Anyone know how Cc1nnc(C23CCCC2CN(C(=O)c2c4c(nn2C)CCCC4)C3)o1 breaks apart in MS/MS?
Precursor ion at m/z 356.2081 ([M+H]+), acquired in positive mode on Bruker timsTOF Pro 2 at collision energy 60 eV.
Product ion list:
strong (>30%): 163.0871
medium (5-30%): 135.0558 94.0664 77.0395 91.0551 135.0926 93.0707
weak (<5%): 108.0817 93.0455 79.0553 120.0685 80.0512 83.0249 81.0579 93.0576
Collision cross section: 186.8
